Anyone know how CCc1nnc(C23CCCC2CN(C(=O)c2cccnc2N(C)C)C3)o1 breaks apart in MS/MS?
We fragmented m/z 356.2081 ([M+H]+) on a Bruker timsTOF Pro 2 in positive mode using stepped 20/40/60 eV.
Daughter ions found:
above 30% of base peak at m/z 149.072 [C8H9N2O+], 356.209 [C19H26N5O2+].
5-30% at m/z 78.035 [C5H4N+], 121.077 [C7H9N2+].
below 5% at m/z 80.050 [C5H6N+], 92.050 [C6H6N+], 94.066.
